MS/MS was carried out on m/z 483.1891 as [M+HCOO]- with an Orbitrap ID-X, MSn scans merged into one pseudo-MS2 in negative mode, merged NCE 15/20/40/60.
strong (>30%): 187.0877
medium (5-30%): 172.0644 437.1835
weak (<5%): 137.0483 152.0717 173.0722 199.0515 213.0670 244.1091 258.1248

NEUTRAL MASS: 438.1903
FORMULA: C23H26N4O5
GROUPS: amide; methoxy; benzene ring
SMILES: COc1cc(NC(=O)Cn2c(=O)c(CCC(=O)NCC)nc3ccccc32)cc(OC)c1
NAME: 3-(4-{[(3,5-DIMETHOXYPHENYL)CARBAMOYL]METHYL}-3-OXO-3,4-DIHYDROQUINOXALIN-2-YL)-N-ETHYLPROPANAMIDE
